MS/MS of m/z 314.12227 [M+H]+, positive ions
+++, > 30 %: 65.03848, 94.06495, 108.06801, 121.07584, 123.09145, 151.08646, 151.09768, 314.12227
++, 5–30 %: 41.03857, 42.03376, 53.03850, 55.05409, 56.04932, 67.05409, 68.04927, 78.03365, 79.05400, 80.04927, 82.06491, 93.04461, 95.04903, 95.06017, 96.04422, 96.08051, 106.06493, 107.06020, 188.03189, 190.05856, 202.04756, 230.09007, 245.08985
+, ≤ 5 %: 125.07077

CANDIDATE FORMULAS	C13H14F3N5O (-0.2 ppm), C14H19NO7 (-3.7 ppm), C9H21FN5O2PS (+3.9 ppm), C12H18F3NO5 (+4.1 ppm); 19 CHNOPSFCl formulas within 5 ppm
FORMULA	C13H14F3N5O
FRAGMENTS	151.09768 C7H11N4+, 151.08646 C8H11N2O+, 94.06495 C6H8N+
GROUPS	tertiary amine, pyridine, trifluoromethyl
SMILES	FC(F)(F)c1cccc(OC2CN(CCn3ccnn3)C2)n1
INSTRUMENT	Orbitrap ID-X, MSn scans merged into one pseudo-MS2
COLLISION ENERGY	stepped or merged NCE 20/30/40/45/60
